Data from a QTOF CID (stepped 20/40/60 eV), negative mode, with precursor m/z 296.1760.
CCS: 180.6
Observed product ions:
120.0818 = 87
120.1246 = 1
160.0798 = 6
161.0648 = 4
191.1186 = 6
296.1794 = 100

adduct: [M-H]-
neutral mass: 297.1841
precursor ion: C18H22N3O-
formula: C18H23N3O
groups: amide; tertiary amine; benzene ring; pyridine
smiles: CCc1cccc(NC(=O)CN(C)C(C)c2cccnc2)c1
name: N-(3-ethylphenyl)-2-{methyl[1-(pyridin-3-yl)ethyl]amino}acetamide
